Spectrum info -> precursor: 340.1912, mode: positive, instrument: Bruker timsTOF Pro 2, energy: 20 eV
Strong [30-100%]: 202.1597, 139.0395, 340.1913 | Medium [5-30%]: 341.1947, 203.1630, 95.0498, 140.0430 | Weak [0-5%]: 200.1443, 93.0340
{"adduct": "[M+H]+", "candidate_formulas": "C21H25NO3 (+1.4 ppm), C12H30N5O2PS (-5.5 ppm), C13H30ClN5OS (-6.0 ppm); 33 CHNOPSFCl formulas within 10 ppm", "formula": "C21H25NO3", "fragments": "202.1597 C14H20N+; 200.1443 C14H18N+; 139.0395 C7H7O3+; 95.0498 C6H7O+", "smiles": "CC(c1ccc(C(=O)O)o1)N1CCC2(CCc3ccccc3C2)CC1"}
